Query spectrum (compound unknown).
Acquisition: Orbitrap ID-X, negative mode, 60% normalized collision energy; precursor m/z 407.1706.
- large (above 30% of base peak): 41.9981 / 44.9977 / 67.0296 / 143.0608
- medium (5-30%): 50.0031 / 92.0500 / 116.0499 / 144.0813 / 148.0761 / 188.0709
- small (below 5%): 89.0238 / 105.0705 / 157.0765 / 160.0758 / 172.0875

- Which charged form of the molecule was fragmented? [M+HCOO]-
- Determine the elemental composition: C21H22N4O2
- Suggested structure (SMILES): Cc1cc(C)cc(C(=O)NCC(=O)NCc2ccccc2-n2ccnc2)c1
